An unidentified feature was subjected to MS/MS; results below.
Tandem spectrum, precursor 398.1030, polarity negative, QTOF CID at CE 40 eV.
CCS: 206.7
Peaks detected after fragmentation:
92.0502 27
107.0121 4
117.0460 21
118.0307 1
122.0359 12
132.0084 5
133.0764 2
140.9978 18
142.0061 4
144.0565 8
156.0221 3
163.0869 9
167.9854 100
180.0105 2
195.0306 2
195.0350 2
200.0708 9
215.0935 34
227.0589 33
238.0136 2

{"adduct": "[M-H]-", "neutral_mass": "399.1098", "precursor_ion": "C19H17ClN5O3-", "fragments": "227.0589 C10H12ClN2O2-, 215.0935 C11H11N4O-, 167.9854 C7H3ClNO2-, 163.0869 C9H11N2O-, 144.0565 C8H6N3-, 142.0061 C6H5ClNO-, 122.0359 C5H4N3O-, 92.0502 C6H6N-", "formula": "C19H18ClN5O3", "rdbe": "13", "groups": "amide; methoxy; benzene ring; aryl chloride", "smiles": "n1cc(C(=O)N(C)CC(=O)Nc2cc(Cl)ccc2OC)nn1-c1ccccc1"}
